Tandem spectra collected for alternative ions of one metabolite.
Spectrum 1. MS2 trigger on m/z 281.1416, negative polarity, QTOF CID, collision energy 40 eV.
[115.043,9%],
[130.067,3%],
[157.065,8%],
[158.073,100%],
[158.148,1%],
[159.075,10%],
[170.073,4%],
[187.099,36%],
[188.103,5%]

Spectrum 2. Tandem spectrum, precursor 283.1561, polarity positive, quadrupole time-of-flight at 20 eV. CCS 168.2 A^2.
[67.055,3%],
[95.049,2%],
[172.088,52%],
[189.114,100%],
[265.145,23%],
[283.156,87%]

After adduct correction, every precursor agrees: 282.1489 from 281.1416 as [M-H]-, 282.1488 from 283.1561 as [M+H]+.
FORMULA: C16H18N4O
FRAGMENTS: from the [M+H]+ precursor, 265.145 C16H17N4+, 189.114 C10H13N4+, 172.088 C10H10N3+, 67.055 C5H7+
SMILES: O=C(NCCc1nc(-c2ccccc2)n[nH]1)C1CC=CC1
